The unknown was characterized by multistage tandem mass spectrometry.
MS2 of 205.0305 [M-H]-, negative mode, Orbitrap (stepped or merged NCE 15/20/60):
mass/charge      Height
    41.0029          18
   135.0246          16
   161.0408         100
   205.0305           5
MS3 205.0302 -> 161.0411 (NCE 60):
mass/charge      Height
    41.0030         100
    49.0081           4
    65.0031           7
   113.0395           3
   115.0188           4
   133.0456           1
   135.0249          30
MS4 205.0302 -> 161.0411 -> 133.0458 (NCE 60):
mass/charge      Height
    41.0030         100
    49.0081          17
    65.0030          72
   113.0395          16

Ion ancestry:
C11H6FO3- -(CO2)-> C10H6FO- -(CO)-> C9H6F-
Formula: C11H7FO3
Smiles: c1cc(F)ccc1-c1ccoc1C(=O)O
